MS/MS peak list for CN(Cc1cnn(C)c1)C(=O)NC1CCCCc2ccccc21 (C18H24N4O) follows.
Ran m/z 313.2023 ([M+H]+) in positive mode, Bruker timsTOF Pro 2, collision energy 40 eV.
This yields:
145.1016:999 108.0447:609 117.0702:332 83.0606:232 95.0607:231 91.0543:126 105.0702:102 130.0777:96 143.0860:80 80.0497:39 115.0546:29 129.0700:25 116.0620:23
Ion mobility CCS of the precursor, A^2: 172.2
